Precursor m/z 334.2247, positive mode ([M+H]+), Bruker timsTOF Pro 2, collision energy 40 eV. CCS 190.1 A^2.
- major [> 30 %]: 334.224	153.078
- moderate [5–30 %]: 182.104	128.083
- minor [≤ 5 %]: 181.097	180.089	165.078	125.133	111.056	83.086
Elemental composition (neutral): C17H27N5O2
Inferred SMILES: C(NC(=O)C1CCC(C(C)C)CC1)c1nnc2n1CCN(C)C2=O
